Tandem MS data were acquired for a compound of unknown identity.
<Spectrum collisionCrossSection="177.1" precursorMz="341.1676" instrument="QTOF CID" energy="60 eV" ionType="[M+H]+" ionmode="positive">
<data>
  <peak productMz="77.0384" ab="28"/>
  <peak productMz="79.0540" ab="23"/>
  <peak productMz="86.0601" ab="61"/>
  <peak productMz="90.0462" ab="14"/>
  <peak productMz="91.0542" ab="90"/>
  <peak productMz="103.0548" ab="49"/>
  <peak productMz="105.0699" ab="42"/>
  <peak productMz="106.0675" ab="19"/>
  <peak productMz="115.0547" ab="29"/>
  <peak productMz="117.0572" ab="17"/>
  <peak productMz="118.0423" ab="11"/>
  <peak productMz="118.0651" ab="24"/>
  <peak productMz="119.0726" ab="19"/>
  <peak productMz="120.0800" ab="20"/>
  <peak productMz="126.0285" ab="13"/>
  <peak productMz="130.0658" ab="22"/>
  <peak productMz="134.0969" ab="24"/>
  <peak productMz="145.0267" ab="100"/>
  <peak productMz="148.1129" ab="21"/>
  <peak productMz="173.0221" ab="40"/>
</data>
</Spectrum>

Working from [M+H]+: M = 341.1676 - 1.0073 = 340.1603 Da.
Accurate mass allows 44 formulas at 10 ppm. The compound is C17H22F2N2O3 (+1.4 ppm, 7 rings plus double bonds).
Consistent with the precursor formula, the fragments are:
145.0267 C9H5O2+, loss of C8H18F2N2O
105.0699 C8H9+, loss of C9H14F2N2O3
103.0548 C8H7+, loss of C9H16F2N2O3
91.0542 C7H7+, loss of C10H16F2N2O3; benzyl/tropylium
86.0601 C4H8NO+, loss of C13H15F2NO2
Q: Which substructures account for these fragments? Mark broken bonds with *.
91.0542 *C(*)c1ccccc1
86.0601 *CC(=O)N(*)CC
Note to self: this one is CCN1C(=O)COC(C(=O)NCCC(C)(F)F)C1c1ccccc1, C17H22F2N2O3.
